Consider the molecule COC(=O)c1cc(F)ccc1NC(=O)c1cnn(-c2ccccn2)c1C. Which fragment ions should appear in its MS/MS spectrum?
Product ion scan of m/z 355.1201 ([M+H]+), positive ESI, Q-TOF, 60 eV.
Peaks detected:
TALL, >30% | 78.0341,145.0401,186.0672
MEDIUM, 5-30% | 105.0451,108.0247,119.0607,131.0612,164.0151
SHORT, <5% | 117.0453,117.0582,130.0658,158.0716
Ion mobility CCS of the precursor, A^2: 184.8
